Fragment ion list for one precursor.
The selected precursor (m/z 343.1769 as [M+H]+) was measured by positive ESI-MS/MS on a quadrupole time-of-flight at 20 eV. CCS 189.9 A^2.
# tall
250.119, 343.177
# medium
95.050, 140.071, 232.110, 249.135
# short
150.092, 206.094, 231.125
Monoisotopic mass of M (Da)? 342.1692. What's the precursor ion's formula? C18H23N4O3+. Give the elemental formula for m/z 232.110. C12H14N3O2+. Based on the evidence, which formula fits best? C18H22N4O3. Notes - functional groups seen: amide; lactam. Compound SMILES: O=C(C=C1CCC1)N1CC(N2CC(c3nc(C4CC4)no3)CC2=O)C1. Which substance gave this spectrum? 1-[1-(2-cyclobutylideneacetyl)azetidin-3-yl]-4-(3-cyclopropyl-1,2,4-oxadiazol-5-yl)pyrrolidin-2-one.
